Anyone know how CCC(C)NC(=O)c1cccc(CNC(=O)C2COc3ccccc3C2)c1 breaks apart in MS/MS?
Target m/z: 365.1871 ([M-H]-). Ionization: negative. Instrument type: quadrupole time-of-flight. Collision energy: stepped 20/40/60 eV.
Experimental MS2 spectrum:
| m/z | rel_int | Annotation |
| ---: | ---: | ---: |
| 119.050 | 65 | C8H7O- |
| 133.066 | 922 | C9H9O- |
| 147.045 | 130 | C9H7O2- |
| 335.176 | 105 | C21H23N2O2- |
| 365.188 | 999 | C22H25N2O3- |
